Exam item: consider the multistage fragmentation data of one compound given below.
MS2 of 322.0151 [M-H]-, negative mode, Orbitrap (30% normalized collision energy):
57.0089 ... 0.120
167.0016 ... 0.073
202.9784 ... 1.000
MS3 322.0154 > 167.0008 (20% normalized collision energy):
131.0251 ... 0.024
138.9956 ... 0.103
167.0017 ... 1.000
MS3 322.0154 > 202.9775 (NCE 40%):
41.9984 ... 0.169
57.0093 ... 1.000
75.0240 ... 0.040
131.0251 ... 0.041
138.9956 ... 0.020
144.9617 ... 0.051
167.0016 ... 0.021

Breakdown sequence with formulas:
C14H10Cl2N3O2- -(C7H6ClNO)-> C7H4ClN2O-
C14H10Cl2N3O2- -(C7H5NO)-> C7H5Cl2N2O-
Chemical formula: C14H11Cl2N3O2
Report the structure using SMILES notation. O=C(NNC(=O)c1ccc(Cl)cc1Cl)Nc1ccccc1
